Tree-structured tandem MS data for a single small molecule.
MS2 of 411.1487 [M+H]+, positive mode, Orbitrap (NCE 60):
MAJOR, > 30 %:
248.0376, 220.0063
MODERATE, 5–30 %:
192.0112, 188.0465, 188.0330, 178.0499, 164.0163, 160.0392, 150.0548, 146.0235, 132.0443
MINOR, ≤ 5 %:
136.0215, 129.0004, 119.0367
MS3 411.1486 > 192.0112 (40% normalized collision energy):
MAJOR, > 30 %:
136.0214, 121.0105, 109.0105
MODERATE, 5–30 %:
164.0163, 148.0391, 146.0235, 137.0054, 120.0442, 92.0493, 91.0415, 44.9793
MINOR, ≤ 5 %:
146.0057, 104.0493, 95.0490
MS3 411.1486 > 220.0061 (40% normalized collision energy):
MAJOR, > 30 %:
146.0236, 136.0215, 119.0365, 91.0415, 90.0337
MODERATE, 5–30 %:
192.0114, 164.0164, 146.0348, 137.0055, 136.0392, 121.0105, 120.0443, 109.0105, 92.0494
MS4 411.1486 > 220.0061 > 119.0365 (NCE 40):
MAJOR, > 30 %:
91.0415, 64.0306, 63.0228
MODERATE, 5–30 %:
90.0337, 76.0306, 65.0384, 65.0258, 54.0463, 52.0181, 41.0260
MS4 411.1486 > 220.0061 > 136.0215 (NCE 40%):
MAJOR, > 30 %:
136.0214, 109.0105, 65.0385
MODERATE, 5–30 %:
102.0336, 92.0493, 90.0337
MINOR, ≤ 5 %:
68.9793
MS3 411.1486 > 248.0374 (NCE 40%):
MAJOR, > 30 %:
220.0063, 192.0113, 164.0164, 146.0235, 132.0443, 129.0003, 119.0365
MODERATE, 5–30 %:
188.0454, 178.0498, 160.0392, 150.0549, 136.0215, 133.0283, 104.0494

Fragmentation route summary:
C21H23N4O3S+ -(C12H17N3O)-> C9H6NO2S+
C21H23N4O3S+ -(C11H17N3)-> C10H6NO3S+ -(C3HO2S)-> C7H5NO+
C21H23N4O3S+ -(C9H13N3)-> C12H10NO3S+
- Which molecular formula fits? C21H22N4O3S
- Deduced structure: c1ccc(NC(=O)C2=CSCCO2)cc1C(=O)N1CCN(c2ccccn2)CC1
- Compound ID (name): N-{3-[4-(PYRIDIN-2-YL)PIPERAZINE-1-CARBONYL]PHENYL}-5,6-DIHYDRO-1,4-OXATHIINE-2-CARBOXAMIDE
